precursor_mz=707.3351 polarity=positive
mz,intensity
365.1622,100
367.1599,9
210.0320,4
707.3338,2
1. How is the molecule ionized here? [2M+Na]+
2. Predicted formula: C15H26N4O3S
3. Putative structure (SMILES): CCC1CCCCN1C(=O)CCNS(=O)(=O)c1cn(C)c(C)n1
4. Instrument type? Bruker timsTOF Pro 2
5. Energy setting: stepped 20/40/60 eV
6. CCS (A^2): 257.1
